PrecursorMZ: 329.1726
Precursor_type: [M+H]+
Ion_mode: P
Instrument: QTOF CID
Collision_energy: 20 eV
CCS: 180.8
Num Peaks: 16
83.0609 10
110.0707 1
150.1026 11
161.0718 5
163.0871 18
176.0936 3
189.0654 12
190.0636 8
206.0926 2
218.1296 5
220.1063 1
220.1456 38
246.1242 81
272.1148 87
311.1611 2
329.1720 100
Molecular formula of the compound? C16H20N6O2. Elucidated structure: C1CC(=O)N(C2CC2)C(c2nccn2C)C1C(=O)Nc1cn[nH]c1.
